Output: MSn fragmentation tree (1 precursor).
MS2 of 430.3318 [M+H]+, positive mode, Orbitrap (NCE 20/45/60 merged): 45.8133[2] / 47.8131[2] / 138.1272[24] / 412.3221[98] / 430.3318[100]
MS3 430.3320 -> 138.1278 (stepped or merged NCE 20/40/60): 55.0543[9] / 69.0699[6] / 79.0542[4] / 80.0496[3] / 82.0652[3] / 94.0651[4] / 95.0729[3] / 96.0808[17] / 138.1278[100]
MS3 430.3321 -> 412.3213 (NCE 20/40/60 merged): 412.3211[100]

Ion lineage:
C27H44NO3+ -(C18H28O3)-> C9H16N+
C27H44NO3+ -(H2O)-> C27H42NO2+
{"formula": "C27H43NO3", "class": "Steroids and steroid derivatives / Steroidal alkaloids", "smiles": "CC1CCC2N(C1)CC1C3CC4C(CC(=O)C5CC(O)CCC54C)C3CCC1C2(C)O", "name": "Yubeinine", "main_genus": "Fritillaria"}
